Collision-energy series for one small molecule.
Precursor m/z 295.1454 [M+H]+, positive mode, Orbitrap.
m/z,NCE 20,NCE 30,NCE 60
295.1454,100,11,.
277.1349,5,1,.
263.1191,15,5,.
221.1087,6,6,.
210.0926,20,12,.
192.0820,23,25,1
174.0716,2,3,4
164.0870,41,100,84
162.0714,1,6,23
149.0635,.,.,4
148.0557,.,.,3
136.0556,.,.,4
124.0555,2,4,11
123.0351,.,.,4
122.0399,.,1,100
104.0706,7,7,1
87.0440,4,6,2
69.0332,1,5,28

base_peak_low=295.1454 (C15H20FN2O3+); base_peak_high=122.0399 (C7H5FN+)
1. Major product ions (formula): 263.1191 C14H16FN2O2+, 192.0820 C11H11FNO+, 164.0870 C10H11FN+, 162.0714 C10H9FN+, 124.0555 C7H7FN+, 122.0399 C7H5FN+, 69.0332 C4H5O+
2. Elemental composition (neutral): C15H19FN2O3
3. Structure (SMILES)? Fc1ccccc1N1CCC(C(=O)NCCC(=O)OC)C1
